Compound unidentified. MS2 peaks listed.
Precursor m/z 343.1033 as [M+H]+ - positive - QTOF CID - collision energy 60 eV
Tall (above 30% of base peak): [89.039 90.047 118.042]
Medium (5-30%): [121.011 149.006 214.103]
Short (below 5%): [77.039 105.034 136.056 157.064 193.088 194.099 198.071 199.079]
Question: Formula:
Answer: C17H15FN4OS
Question: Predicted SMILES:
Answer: Cc1ccc(NC(=O)c2ccc(CSc3nnc[nH]3)cc2)c(F)c1
Question: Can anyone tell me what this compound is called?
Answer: N-(2-fluoro-4-methylphenyl)-4-[(4H-1,2,4-triazol-3-ylsulfanyl)methyl]benzamide
